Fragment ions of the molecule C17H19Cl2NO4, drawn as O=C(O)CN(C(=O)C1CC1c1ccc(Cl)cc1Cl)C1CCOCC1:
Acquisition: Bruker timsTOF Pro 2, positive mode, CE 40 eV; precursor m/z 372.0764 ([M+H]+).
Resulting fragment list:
ABUNDANT [>30%]: 178.0185. LESS ABUNDANT [5-30%]: 149.0162 [C9H6Cl+], 150.0232 [C9H7Cl+], 160.0970 [C7H14NO3+], 177.0109 [C10H6ClO+], 212.9874 [C10H7Cl2O+]. LOW ABUNDANCE [<5%]: 88.0396 [C3H6NO2+], 115.0550 [C9H7+], 184.9936 [C9H7Cl2+].
CCS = 181.2
